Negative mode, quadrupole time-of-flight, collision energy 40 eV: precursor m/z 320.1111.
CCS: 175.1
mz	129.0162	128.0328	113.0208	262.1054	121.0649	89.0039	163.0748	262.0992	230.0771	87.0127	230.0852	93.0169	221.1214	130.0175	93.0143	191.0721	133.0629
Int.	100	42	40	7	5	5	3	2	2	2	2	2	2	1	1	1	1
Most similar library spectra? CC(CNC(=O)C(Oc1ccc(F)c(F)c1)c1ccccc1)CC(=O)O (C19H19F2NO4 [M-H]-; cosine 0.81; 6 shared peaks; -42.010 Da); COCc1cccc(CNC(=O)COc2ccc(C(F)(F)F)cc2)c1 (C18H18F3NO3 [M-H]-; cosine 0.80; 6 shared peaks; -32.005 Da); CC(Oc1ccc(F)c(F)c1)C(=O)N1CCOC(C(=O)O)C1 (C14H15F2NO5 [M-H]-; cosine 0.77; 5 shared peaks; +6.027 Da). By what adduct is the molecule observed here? [M-H]-. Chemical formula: C17H17F2NO3. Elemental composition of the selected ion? C17H16F2NO3-. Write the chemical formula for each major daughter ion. 262.1054 C15H14F2NO-, 129.0162 C6H3F2O-, 113.0208 C6H3F2-. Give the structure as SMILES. COCc1cccc(CNC(=O)COc2cc(F)cc(F)c2)c1.
